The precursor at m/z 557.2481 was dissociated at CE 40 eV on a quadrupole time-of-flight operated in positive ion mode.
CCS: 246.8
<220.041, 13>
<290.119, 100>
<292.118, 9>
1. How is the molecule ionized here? [2M+Na]+
2. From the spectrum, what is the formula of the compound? C14H21NO2S
3. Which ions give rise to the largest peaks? 290.119 C14H21NNaO2S+; 220.041 C9H11NNaO2S+
4. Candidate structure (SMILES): CCC(C)(C)NS(=O)(=O)c1ccc2c(c1)CCC2
